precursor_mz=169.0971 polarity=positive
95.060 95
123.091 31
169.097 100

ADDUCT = [M+H]+
CANDIDATE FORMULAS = C8H12N2O2 (-0.3 ppm)
FORMULA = C8H12N2O2
FRAGMENTS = 123.091 C7H11N2+; 95.060 C5H7N2+
SMILES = CC(Cc1cnn(C)c1)C(=O)O
INSTRUMENT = Orbitrap ID-X
COLLISION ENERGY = NCE 20%
